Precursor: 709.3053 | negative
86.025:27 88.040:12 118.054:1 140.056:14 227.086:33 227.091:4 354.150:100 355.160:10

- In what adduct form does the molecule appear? [2M-H]-
- What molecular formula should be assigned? C16H25N3O4S
- Which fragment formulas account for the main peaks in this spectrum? 227.086 C10H15N2O2S-; 88.040 C3H6NO2-; 86.025 C3H4NO2-
- Proposed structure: CN(CC(=O)O)CC1CN(C(=O)c2cnc(C(C)(C)C)s2)CCO1
- Instrument: Bruker timsTOF Pro 2
- Which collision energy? 60 eV
- CCS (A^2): 256.1
